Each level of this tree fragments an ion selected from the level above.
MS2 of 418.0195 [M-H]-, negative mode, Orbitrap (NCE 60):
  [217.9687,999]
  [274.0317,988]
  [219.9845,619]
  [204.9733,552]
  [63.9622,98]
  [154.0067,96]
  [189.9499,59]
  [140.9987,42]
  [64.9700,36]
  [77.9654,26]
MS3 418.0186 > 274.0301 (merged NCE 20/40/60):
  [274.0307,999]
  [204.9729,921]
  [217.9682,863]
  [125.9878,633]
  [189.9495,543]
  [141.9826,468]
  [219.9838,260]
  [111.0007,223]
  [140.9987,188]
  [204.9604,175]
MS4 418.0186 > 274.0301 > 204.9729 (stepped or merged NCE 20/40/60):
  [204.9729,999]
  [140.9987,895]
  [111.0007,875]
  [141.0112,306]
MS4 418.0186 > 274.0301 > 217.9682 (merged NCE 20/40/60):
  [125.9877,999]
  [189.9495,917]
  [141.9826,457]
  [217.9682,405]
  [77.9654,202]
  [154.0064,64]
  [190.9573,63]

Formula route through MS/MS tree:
C16H17ClNO6S2- -(C5H4O3S)-> C11H13ClNO3S- -(C4H7N)-> C7H6ClO3S-
C16H17ClNO6S2- -(C5H4O3S)-> C11H13ClNO3S- -(C4H8)-> C7H5ClNO3S-
Neutral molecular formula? C16H18ClNO6S2
Identify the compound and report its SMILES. COc1ccc(S(=O)(=O)N2CCC(S(=O)(=O)Cc3ccco3)C2)cc1Cl
